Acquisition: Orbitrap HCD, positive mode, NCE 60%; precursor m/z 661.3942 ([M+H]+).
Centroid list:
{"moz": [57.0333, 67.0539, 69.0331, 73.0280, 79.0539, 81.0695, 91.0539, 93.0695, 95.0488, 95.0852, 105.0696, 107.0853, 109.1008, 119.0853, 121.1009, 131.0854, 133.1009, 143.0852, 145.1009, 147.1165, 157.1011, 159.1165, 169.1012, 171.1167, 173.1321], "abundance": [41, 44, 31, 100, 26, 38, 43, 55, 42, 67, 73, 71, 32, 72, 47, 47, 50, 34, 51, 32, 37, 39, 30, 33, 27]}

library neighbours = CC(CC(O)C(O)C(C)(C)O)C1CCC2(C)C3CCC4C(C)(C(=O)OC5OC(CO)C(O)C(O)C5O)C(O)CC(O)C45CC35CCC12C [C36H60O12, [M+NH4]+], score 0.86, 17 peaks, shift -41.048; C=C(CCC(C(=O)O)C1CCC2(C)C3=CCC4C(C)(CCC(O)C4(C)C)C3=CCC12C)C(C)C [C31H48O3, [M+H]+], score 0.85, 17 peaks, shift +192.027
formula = C37H56O10
rdbe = 10
class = Lipids and lipid-like molecules > Steroids and steroid derivatives > Cycloartanols and derivatives
np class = Terpenoids; Triterpenoids; Cycloartane triterpenoids
groups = ester, alcohol, glycoside, epoxide, steroid-type tetracycle
smiles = CC(=O)OC1CC23CC24CCC(OC2OCC(O)C(O)C2O)C(C)(C)C4CCC3C2(C)CC3OC4(CC(C)C3C12C)OCC1(C)OC14
name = 26-Deoxyactein
